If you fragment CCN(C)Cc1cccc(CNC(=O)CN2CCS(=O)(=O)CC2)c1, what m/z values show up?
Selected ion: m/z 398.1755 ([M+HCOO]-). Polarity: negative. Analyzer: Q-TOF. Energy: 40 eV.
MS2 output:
234.162 100
260.179 10
288.205 26
CCS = 195.1
